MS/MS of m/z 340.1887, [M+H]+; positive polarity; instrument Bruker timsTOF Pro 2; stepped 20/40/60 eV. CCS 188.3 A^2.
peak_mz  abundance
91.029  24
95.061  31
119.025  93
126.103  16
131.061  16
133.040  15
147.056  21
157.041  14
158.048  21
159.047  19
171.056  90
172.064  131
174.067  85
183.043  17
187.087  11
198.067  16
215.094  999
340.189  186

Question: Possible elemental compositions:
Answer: C17H21N7O (+2.0 ppm), C13H26FN3O6 (+2.5 ppm), C19H27F2NS (-5.3 ppm), C14H27F2N3O2S (+6.5 ppm); 34 CHNOPSFCl formulas within 10 ppm
Question: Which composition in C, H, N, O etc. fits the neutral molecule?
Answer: C17H21N7O
Question: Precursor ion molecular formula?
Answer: C17H22N7O+
Question: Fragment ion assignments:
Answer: 215.094 C11H11N4O+; 119.025 C6H3N2O+; 95.061 C5H7N2+
Question: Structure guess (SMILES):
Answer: c1(C)cc(C)nn1-c1ccc(NC(=O)N(C)Cc2cnn(C)c2)cn1
Question: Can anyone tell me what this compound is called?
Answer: 1-[6-(3,5-dimethyl-1H-pyrazol-1-yl)pyridin-3-yl]-3-methyl-3-[(1-methyl-1H-pyrazol-4-yl)methyl]urea
